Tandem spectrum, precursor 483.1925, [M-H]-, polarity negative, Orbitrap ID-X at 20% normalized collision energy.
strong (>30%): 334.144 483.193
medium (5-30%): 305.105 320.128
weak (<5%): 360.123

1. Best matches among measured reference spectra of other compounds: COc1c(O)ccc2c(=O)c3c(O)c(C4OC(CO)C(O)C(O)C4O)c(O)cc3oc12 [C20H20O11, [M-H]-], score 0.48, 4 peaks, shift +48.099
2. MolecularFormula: C29H28N2O5
3. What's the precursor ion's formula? C29H27N2O5-
4. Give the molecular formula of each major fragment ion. 360.123 C22H18NO4-; 334.144 C21H20NO3-; 320.128 C20H18NO3-; 305.105 C19H15NO3-
5. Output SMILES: CCOc1ccc2c(c1)c(=O)c(C(=O)c1ccc(CC)cc1)cn2CC(=O)Nc1ccccc1OC
